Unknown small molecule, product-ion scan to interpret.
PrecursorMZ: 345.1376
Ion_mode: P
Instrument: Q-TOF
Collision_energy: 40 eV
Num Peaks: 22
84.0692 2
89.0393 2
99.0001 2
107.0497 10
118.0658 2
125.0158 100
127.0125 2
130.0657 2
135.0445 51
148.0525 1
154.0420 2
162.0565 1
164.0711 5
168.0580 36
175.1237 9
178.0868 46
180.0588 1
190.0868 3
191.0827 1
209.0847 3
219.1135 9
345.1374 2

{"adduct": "[M+H]+", "formula": "C19H21ClN2O2", "smiles": "O=C(O)c1ccc(CN2CCN(Cc3ccccc3Cl)CC2)cc1"}
